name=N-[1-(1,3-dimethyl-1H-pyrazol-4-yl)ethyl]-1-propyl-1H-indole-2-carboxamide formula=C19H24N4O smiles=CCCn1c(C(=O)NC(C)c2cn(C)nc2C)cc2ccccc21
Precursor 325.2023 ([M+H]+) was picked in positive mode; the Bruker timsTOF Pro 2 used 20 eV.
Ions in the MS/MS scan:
[123.0921]=1000; [325.2029]=909; [186.0924]=163; [97.0764]=57; [160.1127]=25
Ion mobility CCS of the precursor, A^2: 189.0
